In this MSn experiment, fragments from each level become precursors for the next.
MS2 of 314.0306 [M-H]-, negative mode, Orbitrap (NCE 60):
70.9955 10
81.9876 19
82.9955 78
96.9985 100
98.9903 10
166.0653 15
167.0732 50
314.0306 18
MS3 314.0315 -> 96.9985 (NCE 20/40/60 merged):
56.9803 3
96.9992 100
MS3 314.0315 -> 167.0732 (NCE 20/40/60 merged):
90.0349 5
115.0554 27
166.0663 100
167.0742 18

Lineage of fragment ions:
C16H12NO2S2- -(C4H3O2S2)-> C12H9N-
formula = C16H13NO2S2
smiles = O=S(=O)(Nc1ccc(-c2ccccc2)cc1)c1cccs1
